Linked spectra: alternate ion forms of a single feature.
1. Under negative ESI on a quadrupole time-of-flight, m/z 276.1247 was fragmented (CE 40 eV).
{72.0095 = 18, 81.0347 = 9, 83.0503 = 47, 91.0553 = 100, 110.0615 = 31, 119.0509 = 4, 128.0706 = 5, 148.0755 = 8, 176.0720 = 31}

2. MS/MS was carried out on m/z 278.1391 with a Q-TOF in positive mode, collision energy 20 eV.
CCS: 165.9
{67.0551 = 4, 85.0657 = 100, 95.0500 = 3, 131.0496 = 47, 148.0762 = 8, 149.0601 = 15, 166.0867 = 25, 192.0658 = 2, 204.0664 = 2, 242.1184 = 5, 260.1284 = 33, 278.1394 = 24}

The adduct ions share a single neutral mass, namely 277.1320 from 276.1247 as [M-H]-; 277.1318 from 278.1391 as [M+H]+.
FORMULA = C15H19NO4
FRAGMENTS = from the [M-H]- precursor, 176.0720 C10H10NO2-, 110.0615 C6H8NO-, 91.0553 C7H7-, 83.0503 C5H7O-, 72.0095 C2H2NO2-
SMILES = CC1CCC(C(=O)NCCc2ccc(C(=O)O)cc2)O1
